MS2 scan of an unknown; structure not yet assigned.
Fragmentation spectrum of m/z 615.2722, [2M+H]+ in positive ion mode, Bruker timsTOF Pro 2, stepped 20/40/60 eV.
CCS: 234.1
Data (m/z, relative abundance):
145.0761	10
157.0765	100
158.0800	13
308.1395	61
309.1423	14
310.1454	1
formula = C18H17N3O2
groups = amide, phenol, benzene ring, pyrazole
smiles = c1cc(CNC(=O)Cc2ccccc2O)ccc1-n1cccn1
